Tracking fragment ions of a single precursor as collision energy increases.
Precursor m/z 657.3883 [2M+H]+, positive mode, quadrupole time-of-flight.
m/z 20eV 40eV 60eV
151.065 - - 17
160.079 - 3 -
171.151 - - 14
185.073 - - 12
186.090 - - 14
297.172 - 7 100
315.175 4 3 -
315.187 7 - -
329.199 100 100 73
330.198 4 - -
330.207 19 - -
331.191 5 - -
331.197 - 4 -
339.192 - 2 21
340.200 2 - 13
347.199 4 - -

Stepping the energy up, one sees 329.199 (C18H25N4O2+) lose its lead to 297.172 (C17H21N4O+).
Question: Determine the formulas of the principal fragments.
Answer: 329.199 C18H25N4O2+, 297.172 C17H21N4O+, 186.090 C12H12NO+, 151.065 C8H9NO2+
Question: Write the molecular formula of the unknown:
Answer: C18H24N4O2
Question: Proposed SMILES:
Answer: COCc1ccccc1C(=O)N1CCn2c(C(C)C)nnc2C1C
